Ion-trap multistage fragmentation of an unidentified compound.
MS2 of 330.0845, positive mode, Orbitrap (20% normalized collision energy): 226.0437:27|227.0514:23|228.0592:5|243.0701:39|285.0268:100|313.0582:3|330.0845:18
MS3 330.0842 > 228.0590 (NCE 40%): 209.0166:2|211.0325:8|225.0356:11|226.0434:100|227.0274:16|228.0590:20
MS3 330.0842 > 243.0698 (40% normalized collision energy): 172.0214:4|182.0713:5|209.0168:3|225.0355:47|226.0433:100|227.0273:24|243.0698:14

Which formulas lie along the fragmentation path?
C15H16N5S2+ -(C3H6N2S)-> C12H10N3S+
C15H16N5S2+ -(C3H5NS)-> C12H11N4S+
1. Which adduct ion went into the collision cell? [M+H]+
2. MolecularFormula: C15H15N5S2
3. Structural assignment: CCNC(=S)NNc1ncnc2scc(-c3ccccc3)c12
